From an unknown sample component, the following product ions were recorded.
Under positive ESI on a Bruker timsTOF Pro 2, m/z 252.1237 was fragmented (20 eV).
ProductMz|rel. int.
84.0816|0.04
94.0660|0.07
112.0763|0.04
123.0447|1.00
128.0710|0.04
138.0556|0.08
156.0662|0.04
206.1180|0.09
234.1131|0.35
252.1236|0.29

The [M+H]+ assignment implies a neutral mass of 252.1237 - 1.0073 = 251.1164 Da.
We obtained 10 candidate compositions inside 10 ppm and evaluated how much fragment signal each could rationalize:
C13H17NO4 +2.7 ppm, 100%
C8H18ClN5O2 +6.1 ppm, 34%
C7H18N5O3P +6.8 ppm, 38%
Top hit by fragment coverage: C13H17NO4 [+2.7 ppm, RDBE 6]
Which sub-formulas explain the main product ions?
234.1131 C13H16NO3+, loss of water (H2O)
206.1180 C12H16NO2+, loss of formic acid (or H2O + CO) (CH2O2)
138.0556 C7H8NO2+, loss of C6H10O2
123.0447 C7H7O2+, loss of C6H11NO2
94.0660 C6H8N+, loss of C7H10O4
Q: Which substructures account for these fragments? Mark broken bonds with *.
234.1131 *C(=O)C1CCCN(C(=O)c2ccc(CC)o2)C1
206.1180 *C1CCCN(C(=O)c2ccc(CC)o2)C1
123.0447 *C(=O)c1ccc(CC)o1
The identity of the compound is N1(C(=O)c2ccc(CC)o2)CCCC(C(=O)O)C1, formula C13H17NO4.
